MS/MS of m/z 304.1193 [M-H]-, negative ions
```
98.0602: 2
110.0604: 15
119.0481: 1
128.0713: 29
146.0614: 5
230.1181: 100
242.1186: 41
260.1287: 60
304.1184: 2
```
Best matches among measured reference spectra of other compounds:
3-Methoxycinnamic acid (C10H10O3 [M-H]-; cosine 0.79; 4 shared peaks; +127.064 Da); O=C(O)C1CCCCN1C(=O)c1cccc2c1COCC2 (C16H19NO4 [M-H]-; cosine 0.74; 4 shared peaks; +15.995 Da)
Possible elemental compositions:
C16H19NO5 (+0.8 ppm), C9H16F5N5O (-3.0 ppm), C11H20ClN5O3 (+3.6 ppm); 30 CHNOPSFCl formulas within 10 ppm
Write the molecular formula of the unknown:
C16H19NO5
Fragment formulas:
260.1287 C15H18NO3-, 242.1186 C15H16NO2-, 230.1181 C14H16NO2-, 128.0713 C6H10NO2-, 110.0604 C6H8NO-
What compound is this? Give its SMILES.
O=C(CC1CCCO1)NC(C(=O)O)c1ccc2c(c1)CCO2
Instrument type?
Bruker timsTOF Pro 2
Which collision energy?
stepped 20/40/60 eV
Collision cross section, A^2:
191.3
